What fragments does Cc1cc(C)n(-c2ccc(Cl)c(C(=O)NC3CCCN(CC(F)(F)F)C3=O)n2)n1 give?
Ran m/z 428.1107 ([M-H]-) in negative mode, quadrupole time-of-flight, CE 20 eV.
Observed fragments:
peak_mz = 181.042, int = 4; peak_mz = 201.048, int = 36; peak_mz = 206.049, int = 13; peak_mz = 221.054, int = 59
peak_mz = 267.124, int = 6, ion = C15H15N4O-; peak_mz = 392.133, int = 12, ion = C18H17F3N5O2-; peak_mz = 428.111, int = 100, ion = C18H18ClF3N5O2-
